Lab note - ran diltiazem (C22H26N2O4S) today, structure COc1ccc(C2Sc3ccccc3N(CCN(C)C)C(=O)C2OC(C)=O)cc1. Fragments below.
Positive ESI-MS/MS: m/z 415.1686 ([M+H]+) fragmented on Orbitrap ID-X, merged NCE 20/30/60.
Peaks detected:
intense (over 30%): m/z 150.0372 [C8H8NS+], 178.0323 [C9H8NOS+]
moderate (5 to 30%): m/z 72.0805 [C4H10N+], 109.0105 [C6H5S+], 119.0854 [C9H11+]
faint (up to 5%): m/z 91.0540 [C7H7+], 137.0596, 191.0405 [C10H9NOS+], 415.1710
